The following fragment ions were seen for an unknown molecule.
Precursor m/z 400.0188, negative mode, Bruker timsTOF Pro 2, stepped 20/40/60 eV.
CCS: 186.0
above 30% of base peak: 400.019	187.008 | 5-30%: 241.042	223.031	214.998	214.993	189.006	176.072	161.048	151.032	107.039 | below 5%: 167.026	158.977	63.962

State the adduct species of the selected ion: [M-H]-
Determine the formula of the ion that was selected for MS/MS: C17H16Cl2NO4S-
Deduce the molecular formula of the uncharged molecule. C17H17Cl2NO4S
Unsaturation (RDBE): 9
What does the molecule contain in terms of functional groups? amide; methoxy; benzene ring; aryl chloride
Chemical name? 2-[(2,4-dichlorophenyl)methanesulfonyl]-N-(2-methoxyphenyl)propanamide
Structure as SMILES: COc1ccccc1NC(=O)C(C)S(=O)(=O)Cc1ccc(Cl)cc1Cl
